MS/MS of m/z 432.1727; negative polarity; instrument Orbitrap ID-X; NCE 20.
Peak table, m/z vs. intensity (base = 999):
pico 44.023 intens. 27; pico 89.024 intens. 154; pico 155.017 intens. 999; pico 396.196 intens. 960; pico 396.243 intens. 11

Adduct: [M+Cl]-
Neutral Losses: ClH (hydrogen chloride) to 396.196
Formula: C19H31N3O4S
Rdbe: 6
Groups: amide, alcohol, tertiary amine, sulfonamide, benzene ring, piperidine
Smiles: c1cc(S(=O)(=O)NC(C(=O)NCC2(C)CCN(C)CC2)C(C)O)ccc1C
